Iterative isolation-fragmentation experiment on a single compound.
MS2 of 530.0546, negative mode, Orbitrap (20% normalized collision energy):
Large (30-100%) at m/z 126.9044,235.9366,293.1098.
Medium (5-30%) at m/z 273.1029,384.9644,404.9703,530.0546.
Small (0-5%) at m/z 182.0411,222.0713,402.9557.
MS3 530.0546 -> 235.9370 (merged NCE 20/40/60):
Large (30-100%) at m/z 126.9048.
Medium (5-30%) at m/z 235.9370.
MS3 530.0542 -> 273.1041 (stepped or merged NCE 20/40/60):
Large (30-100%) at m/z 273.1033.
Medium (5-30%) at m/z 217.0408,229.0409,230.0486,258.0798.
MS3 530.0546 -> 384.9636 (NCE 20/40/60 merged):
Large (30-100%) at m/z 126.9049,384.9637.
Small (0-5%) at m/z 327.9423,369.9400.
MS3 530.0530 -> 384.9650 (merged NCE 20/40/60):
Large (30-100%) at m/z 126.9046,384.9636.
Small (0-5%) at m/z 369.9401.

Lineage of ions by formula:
C21H20F3IN3O2- -(C15H16F2N2O2)-> C6H4FIN-
C21H20F3IN3O2- -(C6H6F2IN)-> C15H14FN2O2-
C21H20F3IN3O2- -(C7H12FNO)-> C14H8F2IN2O-
Which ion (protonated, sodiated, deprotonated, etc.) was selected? [M-H]-
Which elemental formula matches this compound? C21H21F3IN3O2
What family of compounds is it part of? Benzoic acids and derivatives
What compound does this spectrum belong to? Cobimetinib
Resolved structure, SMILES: O=C(c1ccc(F)c(F)c1Nc1ccc(I)cc1F)N1CC(O)(C2CCCCN2)C1
